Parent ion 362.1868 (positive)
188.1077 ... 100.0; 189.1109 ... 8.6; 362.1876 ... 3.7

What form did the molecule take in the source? [M+H]+. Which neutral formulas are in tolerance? C14H25ClFN7O (+0.6 ppm), C22H23N3O2 (+1.4 ppm), C17H23F4N3O (+5.0 ppm), C19H27N3O2S (-8.0 ppm), C10H29FN7O2PS (-8.3 ppm); 59 CHNOPSFCl formulas within 10 ppm. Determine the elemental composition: C22H23N3O2. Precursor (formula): C22H24N3O2+. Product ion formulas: 188.1077 C12H14NO+. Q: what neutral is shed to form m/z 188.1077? C10H10N2O. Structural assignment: c12ccccc1COC21CCN(Cc2nc(-c3ccc(CC)cc3)no2)C1. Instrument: Bruker timsTOF Pro 2. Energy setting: 20 eV. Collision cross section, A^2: 197.9.
